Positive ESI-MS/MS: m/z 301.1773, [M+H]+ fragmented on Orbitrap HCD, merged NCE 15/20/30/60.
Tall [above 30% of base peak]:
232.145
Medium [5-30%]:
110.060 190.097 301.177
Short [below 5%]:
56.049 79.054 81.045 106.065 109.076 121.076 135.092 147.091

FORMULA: C15H20N6O
GROUPS: amide; pyrazole
SMILES: O=C(CCCn1cncn1)N1CCn2nc(C3CC3)cc2C1
